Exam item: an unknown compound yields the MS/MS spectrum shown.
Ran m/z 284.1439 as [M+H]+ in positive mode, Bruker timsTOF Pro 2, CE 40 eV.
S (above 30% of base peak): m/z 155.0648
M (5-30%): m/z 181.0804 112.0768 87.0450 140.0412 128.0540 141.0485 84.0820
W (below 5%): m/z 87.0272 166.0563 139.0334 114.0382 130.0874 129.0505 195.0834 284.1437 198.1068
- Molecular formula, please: C13H21N3O2S
- Proposed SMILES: CCc1cnc(N2CCN(CCCC(=O)O)CC2)s1
